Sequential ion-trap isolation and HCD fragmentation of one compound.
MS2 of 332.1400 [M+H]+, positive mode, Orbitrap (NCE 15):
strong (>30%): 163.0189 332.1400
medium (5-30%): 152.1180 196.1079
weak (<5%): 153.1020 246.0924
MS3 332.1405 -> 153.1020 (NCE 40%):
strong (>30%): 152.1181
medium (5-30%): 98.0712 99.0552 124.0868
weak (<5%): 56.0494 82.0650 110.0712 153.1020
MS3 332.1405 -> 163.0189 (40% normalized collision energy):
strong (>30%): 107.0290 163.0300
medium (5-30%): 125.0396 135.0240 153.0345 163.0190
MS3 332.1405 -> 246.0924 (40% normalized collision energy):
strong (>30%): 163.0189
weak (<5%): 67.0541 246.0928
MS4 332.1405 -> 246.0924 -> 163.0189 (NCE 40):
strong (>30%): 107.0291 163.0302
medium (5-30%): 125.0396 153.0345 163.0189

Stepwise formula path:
C17H19FN3O3+ -(C9H6FNO2)-> C8H13N2O+
C17H19FN3O3+ -(C8H15N3O)-> C9H4FO2+
C17H19FN3O3+ -(C3H6N2O)-> C14H13FNO2+ -(C5H9N)-> C9H4FO2+
Predicted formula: C17H18FN3O3
Structure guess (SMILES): O=C(c1ccc(F)c2occc12)N1CCCC(N2CCNC2=O)C1
